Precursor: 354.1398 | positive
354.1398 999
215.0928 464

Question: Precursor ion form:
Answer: [M+Na]+
Question: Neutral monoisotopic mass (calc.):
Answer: 331.1508
Question: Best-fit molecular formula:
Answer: C15H20F3N3O2
Question: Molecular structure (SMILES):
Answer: Cc1cnc(OCC2CCCN(C(=O)CCC(F)(F)F)C2)nc1
Question: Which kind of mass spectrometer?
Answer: Orbitrap ID-X
Question: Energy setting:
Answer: 45% (normalized)
